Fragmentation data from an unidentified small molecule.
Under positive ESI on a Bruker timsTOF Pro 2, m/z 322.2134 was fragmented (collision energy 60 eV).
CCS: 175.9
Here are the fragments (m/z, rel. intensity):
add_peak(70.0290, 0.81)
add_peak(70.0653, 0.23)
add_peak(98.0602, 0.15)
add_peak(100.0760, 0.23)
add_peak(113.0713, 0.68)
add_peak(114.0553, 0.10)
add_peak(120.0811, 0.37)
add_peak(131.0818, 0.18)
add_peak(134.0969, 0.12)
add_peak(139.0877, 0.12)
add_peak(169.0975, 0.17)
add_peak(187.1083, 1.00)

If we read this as [M+H]+, the neutral should be 322.2134 - 1.0073 = 321.2061 Da.
10 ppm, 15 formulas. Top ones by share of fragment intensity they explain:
C10H27N9OS +0.6 ppm, 81%
C14H28FN3O4 -0.8 ppm, 84%
C17H27N3O3 +2.7 ppm, 100%
C11H28N7O2P +6.0 ppm, 88%
C14H31N3O3S -7.7 ppm, 81%
Fragments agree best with C17H27N3O3, which has 6 rings plus double bonds and a +2.7 ppm error.
Diagnostic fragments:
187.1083 C8H15N2O3+, loss of C9H13N
120.0811 C8H10N+, loss of C9H18N2O3
113.0713 C5H9N2O+, loss of C12H19NO2
100.0760 C5H10NO+, loss of C12H18N2O2; methylene-morpholinium
70.0290 C3H4NO+, loss of C14H24N2O2
Assigned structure CCN(CCNC(=O)N1CCOCC1CO)c1ccccc1C; molecular formula C17H27N3O3.
